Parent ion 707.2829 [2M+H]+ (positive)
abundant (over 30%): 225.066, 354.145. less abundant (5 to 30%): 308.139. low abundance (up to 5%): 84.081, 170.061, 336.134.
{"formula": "C19H19N3O4", "precursor_ion": "C38H39N6O8+", "smiles": "O=C(Nc1cccc(C(=O)N2CCCCC2C(=O)O)c1)c1ccccn1", "name": "1-[3-(pyridine-2-amido)benzoyl]piperidine-2-carboxylic acid", "instrument": "Bruker timsTOF Pro 2", "collision_energy": "20/40/60 eV combined", "ccs": "259.1"}
